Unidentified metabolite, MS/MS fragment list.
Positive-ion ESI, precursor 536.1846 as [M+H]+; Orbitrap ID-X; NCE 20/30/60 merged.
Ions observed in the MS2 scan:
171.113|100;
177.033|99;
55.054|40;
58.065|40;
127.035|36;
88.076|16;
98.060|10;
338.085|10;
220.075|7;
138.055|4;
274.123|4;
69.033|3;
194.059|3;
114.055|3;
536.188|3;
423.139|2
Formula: C23H29F4N3O5S
Rdbe: 9
Smiles: CCC(NC(=O)C(CS(=O)(=O)CC1CC1)NC(c1ccc(F)cc1)C(F)(F)F)C(=O)C(=O)NC1CC1
